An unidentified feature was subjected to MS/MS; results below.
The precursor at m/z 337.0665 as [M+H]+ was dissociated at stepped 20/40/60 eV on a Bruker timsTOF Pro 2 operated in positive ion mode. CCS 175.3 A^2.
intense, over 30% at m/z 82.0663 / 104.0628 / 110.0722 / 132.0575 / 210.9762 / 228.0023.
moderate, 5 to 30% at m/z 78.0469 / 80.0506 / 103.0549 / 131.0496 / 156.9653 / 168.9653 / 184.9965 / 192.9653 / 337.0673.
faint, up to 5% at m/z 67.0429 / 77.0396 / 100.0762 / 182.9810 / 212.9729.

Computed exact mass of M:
336.0586
Precursor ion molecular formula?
C14H18BrN4O+
Which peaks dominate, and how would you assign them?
228.0023 C9H11BrNO+; 210.9762 C9H8BrO+; 192.9653 C9H6Br+; 110.0722 C5H8N3+; 104.0628 C8H8+
What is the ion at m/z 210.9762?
C9H8BrO+
Which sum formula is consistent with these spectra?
C14H17BrN4O
Structure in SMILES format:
CCc1ccc(Br)cc1C(=O)NC(C)(C)c1c[nH]nn1
